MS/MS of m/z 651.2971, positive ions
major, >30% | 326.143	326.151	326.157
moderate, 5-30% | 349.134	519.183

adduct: [2M+H]+
neutral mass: 325.1460
formula: C15H23N3O3S
precursor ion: C30H47N6O6S2+
instrument: Bruker timsTOF Pro 2
collision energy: 20 eV
ccs: 245.6
